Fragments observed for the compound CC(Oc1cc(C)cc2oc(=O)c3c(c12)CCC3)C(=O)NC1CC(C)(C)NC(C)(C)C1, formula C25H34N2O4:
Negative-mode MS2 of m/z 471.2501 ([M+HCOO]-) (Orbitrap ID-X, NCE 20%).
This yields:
# Abundant (30-100%)
44.9977,215.0704,425.2439
# Less abundant (5-30%)
353.2223
